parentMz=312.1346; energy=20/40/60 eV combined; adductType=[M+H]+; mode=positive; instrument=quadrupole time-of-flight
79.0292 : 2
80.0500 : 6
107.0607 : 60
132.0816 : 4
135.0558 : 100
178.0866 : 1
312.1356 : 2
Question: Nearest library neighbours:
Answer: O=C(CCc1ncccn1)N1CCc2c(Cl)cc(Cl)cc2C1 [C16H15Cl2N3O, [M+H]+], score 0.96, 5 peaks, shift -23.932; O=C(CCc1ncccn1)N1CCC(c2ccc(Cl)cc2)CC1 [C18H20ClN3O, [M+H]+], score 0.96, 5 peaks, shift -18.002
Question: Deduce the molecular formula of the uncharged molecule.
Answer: C17H17N3O3
Question: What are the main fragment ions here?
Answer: 135.0558 C7H7N2O+; 107.0607 C6H7N2+; 80.0500 C5H6N+
Question: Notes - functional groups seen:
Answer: carboxylic acid; amide; benzene ring; pyrimidine
Question: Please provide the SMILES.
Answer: O=C(O)C1c2ccccc2CCN1C(=O)CCc1ccncn1
